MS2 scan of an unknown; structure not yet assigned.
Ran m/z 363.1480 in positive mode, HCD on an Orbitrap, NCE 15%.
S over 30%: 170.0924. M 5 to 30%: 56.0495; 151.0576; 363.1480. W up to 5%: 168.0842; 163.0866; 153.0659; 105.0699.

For [M+H]+ the neutral molecule weighs 363.1480 - 1.0073 = 362.1407.
Elemental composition C17H22N4O3S (-1.5 ppm, RDBE 9), picked from 47 formulas within 5 ppm.
Interpretation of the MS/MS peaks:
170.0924 C7H12N3O2+, loss of C10H11NOS
151.0576 C9H11S+, loss of C8H12N4O3
56.0495 C3H6N+, loss of C14H17N3O3S
Fragment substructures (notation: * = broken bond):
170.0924 *NC1CCOC1c1nc(C)no1
151.0576 *Cc1cccc(CSC)c1
Taken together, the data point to CSCc1cccc(CNC(=O)NC2CCOC2c2nc(C)no2)c1 (C17H22N4O3S).
